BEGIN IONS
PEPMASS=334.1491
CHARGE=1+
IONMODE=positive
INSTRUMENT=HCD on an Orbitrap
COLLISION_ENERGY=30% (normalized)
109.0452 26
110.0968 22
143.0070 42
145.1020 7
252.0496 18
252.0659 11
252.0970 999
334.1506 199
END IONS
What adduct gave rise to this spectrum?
[M+H]+
Which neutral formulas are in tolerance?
C12H25F2NO5S (-1.0 ppm), C14H23NO8 (-1.6 ppm), C18H21ClFN3 (+3.1 ppm), C13H26F3NOS2 (+3.1 ppm), C11H23N7OS2 (+3.8 ppm); 20 CHNOPSFCl formulas within 5 ppm
Write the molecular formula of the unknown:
C18H21ClFN3
Identify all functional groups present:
tertiary amine, benzene ring, piperidine, pyrrolidine, pyrazole, aryl fluoride, aryl chloride
What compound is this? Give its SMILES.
c1nn(C2CC3CCC(C2)N3Cc2c(F)cccc2Cl)cc1C
